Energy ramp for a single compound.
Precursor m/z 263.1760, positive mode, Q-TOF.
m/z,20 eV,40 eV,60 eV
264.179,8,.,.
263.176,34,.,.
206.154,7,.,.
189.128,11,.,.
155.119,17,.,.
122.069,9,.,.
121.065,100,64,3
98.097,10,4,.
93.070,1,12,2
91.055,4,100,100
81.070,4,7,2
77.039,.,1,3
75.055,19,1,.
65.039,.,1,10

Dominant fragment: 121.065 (C8H9O+) at low energy, 91.055 (C7H7+) at high energy.
Question: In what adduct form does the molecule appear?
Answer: [M+H]+
Question: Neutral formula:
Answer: C15H22N2O2
Question: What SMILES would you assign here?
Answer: COc1ccccc1C1(CNC(=O)CN)CCCC1
Question: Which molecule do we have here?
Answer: 2-amino-N-{[1-(2-methoxyphenyl)cyclopentyl]methyl}acetamide
